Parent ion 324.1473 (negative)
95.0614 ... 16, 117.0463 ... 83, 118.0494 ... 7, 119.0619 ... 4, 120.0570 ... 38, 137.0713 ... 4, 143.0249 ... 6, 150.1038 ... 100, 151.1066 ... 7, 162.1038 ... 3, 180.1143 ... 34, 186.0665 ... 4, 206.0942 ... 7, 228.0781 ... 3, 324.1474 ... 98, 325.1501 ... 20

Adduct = [M-H]-
Neutral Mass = 325.1539
Formula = C17H19N5O2
Fragments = 180.1143 C9H14N3O-, 150.1038 C8H12N3-, 120.0570 C6H6N3-, 117.0463 C7H5N2-, 95.0614 C5H7N2-
Rdbe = 11
Smiles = Cc1n[nH]c(C)c1C1COCCN1C(=O)Nc1ccc(C#N)cc1
Instrument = Bruker timsTOF Pro 2
Collision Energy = stepped 20/40/60 eV
Ccs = 180.5
